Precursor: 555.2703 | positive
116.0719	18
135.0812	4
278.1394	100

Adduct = [2M+H]+
Formula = C15H19NO4
Fragments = 278.1394 C15H20NO4+, 135.0812 C9H11O+, 116.0719 C5H10NO2+
Rdbe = 7
Smiles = CCOc1ccc(CC(=O)N2CCC(C(=O)O)C2)cc1
Instrument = Bruker timsTOF Pro 2
Collision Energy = 40 eV
Ccs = 229.6
